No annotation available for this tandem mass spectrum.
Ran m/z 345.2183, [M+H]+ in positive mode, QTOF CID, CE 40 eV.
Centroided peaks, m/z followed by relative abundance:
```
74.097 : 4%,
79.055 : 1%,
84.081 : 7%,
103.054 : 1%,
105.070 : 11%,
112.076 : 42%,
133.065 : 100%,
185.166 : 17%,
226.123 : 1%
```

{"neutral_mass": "344.2100", "precursor_ion": "C20H29N2O3+", "formula": "C20H28N2O3", "groups": "amide; phenol; benzene ring; piperidine", "smiles": "O=C(C1CCc2cccc(O)c21)N1CCC(C(=O)N(C)C(C)C)CC1"}
